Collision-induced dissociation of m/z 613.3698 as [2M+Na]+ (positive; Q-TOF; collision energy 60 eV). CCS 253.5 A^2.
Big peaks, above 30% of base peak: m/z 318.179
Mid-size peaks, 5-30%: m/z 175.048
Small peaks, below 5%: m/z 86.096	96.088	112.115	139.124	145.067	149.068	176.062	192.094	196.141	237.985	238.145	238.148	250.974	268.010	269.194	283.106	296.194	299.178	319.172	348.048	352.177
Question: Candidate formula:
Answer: C15H25N3O3
Question: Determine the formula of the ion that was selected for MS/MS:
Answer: C30H50N6NaO6+
Question: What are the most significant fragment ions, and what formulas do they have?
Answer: 318.179 C15H25N3NaO3+; 175.048 C7H8N2NaO2+
Question: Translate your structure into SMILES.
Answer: Cc1nc(CNC(=O)NC2CC(C)(C)OC2(C)C)oc1C
